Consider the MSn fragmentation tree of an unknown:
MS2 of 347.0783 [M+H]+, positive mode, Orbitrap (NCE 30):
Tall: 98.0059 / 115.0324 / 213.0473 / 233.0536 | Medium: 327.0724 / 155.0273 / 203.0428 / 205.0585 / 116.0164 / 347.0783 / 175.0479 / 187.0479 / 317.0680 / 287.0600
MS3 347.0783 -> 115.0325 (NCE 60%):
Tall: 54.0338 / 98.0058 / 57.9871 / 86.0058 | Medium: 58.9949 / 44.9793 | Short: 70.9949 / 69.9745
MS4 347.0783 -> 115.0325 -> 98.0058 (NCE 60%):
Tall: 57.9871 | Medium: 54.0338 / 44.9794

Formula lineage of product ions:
C13H14F3N4O2S+ -(C9H7F3N2O2)-> C4H7N2S+ -(H3N)-> C4H4NS+
Formula	C13H13F3N4O2S
Smiles	O=C(Cn1nc(C(F)(F)F)c2c1CCOC2)NCc1nccs1
Name	N-[(1,3-thiazol-2-yl)methyl]-2-[3-(trifluoromethyl)-1H,4H,6H,7H-pyrano[4,3-c]pyrazol-1-yl]acetamide
